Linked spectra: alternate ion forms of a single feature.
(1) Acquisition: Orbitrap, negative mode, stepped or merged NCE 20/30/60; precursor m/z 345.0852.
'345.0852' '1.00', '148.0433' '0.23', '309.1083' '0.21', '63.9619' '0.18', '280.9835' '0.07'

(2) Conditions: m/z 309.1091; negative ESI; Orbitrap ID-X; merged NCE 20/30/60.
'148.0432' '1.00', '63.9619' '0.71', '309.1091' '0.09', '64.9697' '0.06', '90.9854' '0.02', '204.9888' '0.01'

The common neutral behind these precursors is 310.1158 from 345.0852 as [M+Cl]-, 310.1164 from 309.1091 as [M-H]-.
Question: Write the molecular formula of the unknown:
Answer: C12H20F2N2O3S
Question: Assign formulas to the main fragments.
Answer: from the [M+Cl]- precursor, 309.1083 C12H19F2N2O3S-; 148.0433 C5H10NO2S-; 63.9619 O2S-
Question: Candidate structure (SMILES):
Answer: O=C(NC1CCC(F)(F)CC1)N1CCCS(=O)(=O)CC1
